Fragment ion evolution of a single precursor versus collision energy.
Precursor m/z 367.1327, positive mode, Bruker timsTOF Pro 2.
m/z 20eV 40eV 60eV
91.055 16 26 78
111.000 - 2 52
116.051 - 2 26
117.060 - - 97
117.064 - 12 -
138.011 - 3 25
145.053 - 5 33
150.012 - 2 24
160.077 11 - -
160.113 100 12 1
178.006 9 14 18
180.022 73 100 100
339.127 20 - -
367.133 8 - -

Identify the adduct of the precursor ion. [M+H]+
Which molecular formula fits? C20H19ClN4O
Report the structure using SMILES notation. c1cccc(C2CCN(C(=O)c3cn(-c4cccc(Cl)c4)nn3)CC2)c1
